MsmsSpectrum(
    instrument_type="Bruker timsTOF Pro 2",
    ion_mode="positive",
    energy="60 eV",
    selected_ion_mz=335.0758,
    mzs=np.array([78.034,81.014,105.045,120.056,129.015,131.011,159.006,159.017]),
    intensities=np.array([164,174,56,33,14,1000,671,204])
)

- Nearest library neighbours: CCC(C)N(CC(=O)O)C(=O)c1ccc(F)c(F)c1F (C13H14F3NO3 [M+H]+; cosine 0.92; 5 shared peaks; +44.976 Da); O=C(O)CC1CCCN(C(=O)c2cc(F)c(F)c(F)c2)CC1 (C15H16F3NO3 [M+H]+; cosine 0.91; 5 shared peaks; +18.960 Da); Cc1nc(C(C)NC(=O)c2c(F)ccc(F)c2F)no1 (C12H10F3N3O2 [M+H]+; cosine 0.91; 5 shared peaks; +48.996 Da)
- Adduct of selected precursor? [M+H]+
- Mass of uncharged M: 334.0678
- Possible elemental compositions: C10H21ClFN2O3PS (+0.7 ppm), C15H9F3N4O2 (+2.3 ppm), C11H18Cl2F2N2O3 (+6.8 ppm), C21H7FN4 (+9.1 ppm); 104 CHNOPSFCl formulas within 10 ppm
- What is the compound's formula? C15H9F3N4O2
- Which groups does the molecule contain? amide, benzene ring, pyridine, aryl fluoride
- Top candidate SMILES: c1(F)c(F)cc(C(=O)NCc2nc(-c3ccccn3)no2)cc1F
